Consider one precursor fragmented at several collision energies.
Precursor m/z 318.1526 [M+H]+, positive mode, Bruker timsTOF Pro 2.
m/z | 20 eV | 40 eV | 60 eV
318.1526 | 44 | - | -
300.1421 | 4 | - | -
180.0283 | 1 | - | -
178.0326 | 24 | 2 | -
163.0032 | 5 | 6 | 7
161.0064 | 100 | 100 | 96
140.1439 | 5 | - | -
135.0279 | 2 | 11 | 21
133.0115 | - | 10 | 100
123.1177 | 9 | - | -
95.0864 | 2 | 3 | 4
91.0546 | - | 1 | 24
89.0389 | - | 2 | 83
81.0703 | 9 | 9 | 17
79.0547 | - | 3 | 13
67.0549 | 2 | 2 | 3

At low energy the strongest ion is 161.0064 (C9H5OS+), but at high energy 133.0115 (C8H5S+) outgrows it.
Formula:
C18H23NO2S
Which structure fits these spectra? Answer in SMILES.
C1CCC1(CNC(=O)c1csc2ccccc12)C(C)CCO
Annotated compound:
N-{[1-(4-hydroxybutan-2-yl)cyclobutyl]methyl}-1-benzothiophene-3-carboxamide
